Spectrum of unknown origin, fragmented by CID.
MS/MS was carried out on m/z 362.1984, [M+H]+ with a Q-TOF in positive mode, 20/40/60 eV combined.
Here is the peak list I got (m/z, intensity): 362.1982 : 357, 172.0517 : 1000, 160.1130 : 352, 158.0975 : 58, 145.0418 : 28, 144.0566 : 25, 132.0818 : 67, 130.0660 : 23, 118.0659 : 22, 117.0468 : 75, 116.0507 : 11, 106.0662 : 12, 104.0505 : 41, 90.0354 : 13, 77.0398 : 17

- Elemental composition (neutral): C21H23N5O
- SMILES: c1ccn(-c2ncccc2C(=O)N(C)C2CCCN(c3ccccc3)C2)n1
